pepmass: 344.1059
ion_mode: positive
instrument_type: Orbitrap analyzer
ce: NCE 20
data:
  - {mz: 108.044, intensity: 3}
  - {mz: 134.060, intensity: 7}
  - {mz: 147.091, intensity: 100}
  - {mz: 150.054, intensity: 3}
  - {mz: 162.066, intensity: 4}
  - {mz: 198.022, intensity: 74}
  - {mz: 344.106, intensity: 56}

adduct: [M+H]+
formula: C17H17N3O3S
rdbe: 11
smiles: Cc1cc2c(cc1C)ncn2S(=O)(=O)c1ccc(NC(C)=O)cc1
